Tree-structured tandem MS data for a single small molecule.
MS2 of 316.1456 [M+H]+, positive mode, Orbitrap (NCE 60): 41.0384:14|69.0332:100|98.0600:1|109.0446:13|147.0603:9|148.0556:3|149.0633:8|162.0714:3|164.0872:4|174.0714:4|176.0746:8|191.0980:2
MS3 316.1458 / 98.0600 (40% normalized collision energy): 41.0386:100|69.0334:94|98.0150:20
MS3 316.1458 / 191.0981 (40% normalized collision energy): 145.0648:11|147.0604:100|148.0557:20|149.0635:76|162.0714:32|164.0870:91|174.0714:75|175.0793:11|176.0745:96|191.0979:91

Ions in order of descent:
C17H19FN3O2+, minus C12H11FN2O gives C5H8NO+
C17H19FN3O2+, minus C6H7NO2 gives C11H12FN2+
{"formula": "C17H18FN3O2", "smiles": "n1oc(CNC(=O)C2CC2)nc1C1(c2cc(F)ccc2C)CC1"}
